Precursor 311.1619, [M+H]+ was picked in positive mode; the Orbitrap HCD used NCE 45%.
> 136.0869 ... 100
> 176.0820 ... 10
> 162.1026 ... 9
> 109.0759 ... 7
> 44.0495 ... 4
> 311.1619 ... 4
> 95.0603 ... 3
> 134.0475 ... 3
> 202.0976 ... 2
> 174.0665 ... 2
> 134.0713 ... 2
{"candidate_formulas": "C13H27O6P (+0.3 ppm), C16H18N6O (+1.3 ppm), C16H26N2S2 (+2.8 ppm), C14H23N4O2P (-4.0 ppm), C21H20F2 (+4.2 ppm); 17 CHNOPSFCl formulas within 5 ppm", "formula": "C16H18N6O", "fragments": "176.0820 C9H10N3O+; 162.1026 C9H12N3+; 136.0869 C7H10N3+", "smiles": "Cc1cncnc1N1CCN(c2cccc3[nH]c(=O)[nH]c23)CC1"}
